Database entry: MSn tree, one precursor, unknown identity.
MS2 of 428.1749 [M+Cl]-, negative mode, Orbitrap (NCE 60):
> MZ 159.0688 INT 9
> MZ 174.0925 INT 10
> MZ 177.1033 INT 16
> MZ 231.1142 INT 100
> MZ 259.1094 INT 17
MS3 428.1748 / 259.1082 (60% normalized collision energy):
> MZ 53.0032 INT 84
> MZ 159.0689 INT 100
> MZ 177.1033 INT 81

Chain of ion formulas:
C23H27ClN3O3-, minus C9H12ClN gives C14H15N2O3-
Question: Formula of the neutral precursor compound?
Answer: C23H27N3O3
Question: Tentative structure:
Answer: CCc1ccccc1N1CC(C(=O)Nc2ccc(CC(=O)N(C)C)cc2)CC1=O
Question: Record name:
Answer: N-{4-[(dimethylcarbamoyl)methyl]phenyl}-1-(2-ethylphenyl)-5-oxopyrrolidine-3-carboxamide
